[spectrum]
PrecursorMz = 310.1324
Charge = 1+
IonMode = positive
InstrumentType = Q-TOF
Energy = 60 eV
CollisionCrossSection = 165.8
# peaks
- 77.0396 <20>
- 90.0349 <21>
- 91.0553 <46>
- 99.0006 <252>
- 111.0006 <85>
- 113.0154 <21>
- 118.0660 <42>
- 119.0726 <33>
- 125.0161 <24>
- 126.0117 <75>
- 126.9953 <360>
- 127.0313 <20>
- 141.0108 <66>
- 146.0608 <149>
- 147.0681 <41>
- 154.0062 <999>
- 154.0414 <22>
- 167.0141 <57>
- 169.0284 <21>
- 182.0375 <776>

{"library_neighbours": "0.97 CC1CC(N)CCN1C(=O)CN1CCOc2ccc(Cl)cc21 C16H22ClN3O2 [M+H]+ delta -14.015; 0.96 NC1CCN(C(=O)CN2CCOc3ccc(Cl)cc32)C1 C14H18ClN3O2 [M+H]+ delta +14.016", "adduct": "[M+H]+", "candidate_formulas": "C15H20ClN3O2 (+2.3 ppm), C13H25ClNO3P (-3.0 ppm), C12H20FNO7 (+8.9 ppm); 33 CHNOPSFCl formulas within 10 ppm", "formula": "C15H20ClN3O2", "fragments": "182.0375 C9H9ClNO+, 154.0062 C7H5ClNO+, 146.0608 C9H8NO+, 126.9953 C6H4ClO+, 99.0006 C5H4Cl+", "smiles": "NCC1CCN(C(=O)CN2CCOc3ccc(Cl)cc32)C1", "name": "1-[3-(aminomethyl)pyrrolidin-1-yl]-2-(6-chloro-3,4-dihydro-2H-1,4-benzoxazin-4-yl)ethan-1-one"}
